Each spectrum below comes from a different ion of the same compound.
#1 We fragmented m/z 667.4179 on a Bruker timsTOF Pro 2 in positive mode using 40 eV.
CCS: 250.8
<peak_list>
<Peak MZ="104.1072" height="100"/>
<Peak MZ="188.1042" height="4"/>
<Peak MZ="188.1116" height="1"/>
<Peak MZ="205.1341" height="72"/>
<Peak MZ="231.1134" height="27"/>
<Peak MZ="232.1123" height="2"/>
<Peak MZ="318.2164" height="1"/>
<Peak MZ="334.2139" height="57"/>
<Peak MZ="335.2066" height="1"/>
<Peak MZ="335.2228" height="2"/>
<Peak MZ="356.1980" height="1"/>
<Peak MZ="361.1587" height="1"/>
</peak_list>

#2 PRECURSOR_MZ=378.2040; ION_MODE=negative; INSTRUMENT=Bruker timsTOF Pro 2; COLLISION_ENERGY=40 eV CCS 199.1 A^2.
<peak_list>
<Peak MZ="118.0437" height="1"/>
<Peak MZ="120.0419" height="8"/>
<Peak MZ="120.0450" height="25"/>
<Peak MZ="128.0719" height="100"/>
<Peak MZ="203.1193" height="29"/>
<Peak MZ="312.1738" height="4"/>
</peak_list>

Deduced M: 333.2053 from 667.4179 as [2M+H]+, 333.2058 from 378.2040 as [M+HCOO]-.
Chemical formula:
C18H27N3O3
Product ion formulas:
from the [2M+H]+ precursor, 334.2139 C18H28N3O3+; 231.1134 C13H15N2O2+; 205.1341 C12H17N2O+; 104.1072 C5H14NO+
SMILES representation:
CC(C)C(CO)NC(=O)NC1CCN(C(=O)c2ccccc2)CC1
